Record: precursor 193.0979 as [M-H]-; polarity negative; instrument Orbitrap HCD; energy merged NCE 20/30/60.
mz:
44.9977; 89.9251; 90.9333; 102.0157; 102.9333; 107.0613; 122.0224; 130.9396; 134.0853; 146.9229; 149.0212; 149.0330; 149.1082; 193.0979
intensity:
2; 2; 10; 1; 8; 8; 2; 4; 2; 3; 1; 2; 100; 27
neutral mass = 194.1055
precursor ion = C10H13N2O2-
fragments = 149.1082 C9H13N2-; 107.0613 C6H7N2-
neutral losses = CO2 (carbon dioxide) to 149.1082
formula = C10H14N2O2
rdbe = 5
groups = carboxylic acid, imidazole
smiles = Cc1cn2c(n1)C(C)CC(C(=O)O)C2
